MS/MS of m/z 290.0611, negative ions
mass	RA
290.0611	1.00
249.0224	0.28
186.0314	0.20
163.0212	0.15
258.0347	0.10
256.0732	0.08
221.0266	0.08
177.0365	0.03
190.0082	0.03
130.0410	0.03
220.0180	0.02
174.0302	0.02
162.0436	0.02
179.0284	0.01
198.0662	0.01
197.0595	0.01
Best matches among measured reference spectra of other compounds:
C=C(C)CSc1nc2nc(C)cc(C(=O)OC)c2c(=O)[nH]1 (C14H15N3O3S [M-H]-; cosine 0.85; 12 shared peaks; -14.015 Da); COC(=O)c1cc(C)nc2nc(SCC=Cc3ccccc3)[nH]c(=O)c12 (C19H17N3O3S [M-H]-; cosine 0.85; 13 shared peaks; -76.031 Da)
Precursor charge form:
[M-H]-
Formulas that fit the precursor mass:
C13H10F5NO (+0.4 ppm), C10H14FN3O4S (-1.8 ppm), C13H13N3O3S (+2.1 ppm), C8H19FNO5PS (-7.5 ppm); 49 CHNOPSFCl formulas within 10 ppm
Provide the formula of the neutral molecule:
C13H13N3O3S
Which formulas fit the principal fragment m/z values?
258.0347 C12H8N3O2S-, 249.0224 C10H7N3O3S-, 186.0314 C9H4N3O2-
Library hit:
methyl 7-methyl-4-oxo-2-(prop-2-en-1-ylsulfanyl)-3H,4H-pyrido[2,3-d]pyrimidine-5-carboxylate
Structure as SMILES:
C=CCSc1nc2nc(C)cc(C(=O)OC)c2c(=O)[nH]1
Which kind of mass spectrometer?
Bruker timsTOF Pro 2
Which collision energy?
20/40/60 eV combined
CCS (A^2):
167.8
